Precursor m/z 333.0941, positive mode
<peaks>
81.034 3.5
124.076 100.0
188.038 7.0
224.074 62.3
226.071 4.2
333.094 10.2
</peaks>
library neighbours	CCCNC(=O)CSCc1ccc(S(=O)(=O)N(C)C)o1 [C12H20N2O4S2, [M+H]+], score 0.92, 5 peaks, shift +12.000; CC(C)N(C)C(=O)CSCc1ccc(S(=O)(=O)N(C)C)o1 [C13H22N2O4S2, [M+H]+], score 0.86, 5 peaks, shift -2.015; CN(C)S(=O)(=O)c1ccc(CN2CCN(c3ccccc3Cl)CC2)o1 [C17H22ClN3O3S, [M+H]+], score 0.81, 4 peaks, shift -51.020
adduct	[M+H]+
formula	C13H20N2O4S2
smiles	C1CCCC(SCc2ccc(S(=O)(=O)N(C)C)o2)C(=O)N1
name	N,N-dimethyl-5-{[(2-oxoazepan-3-yl)sulfanyl]methyl}furan-2-sulfonamide
instrument	Bruker timsTOF Pro 2
collision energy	20 eV
ccs	165.3
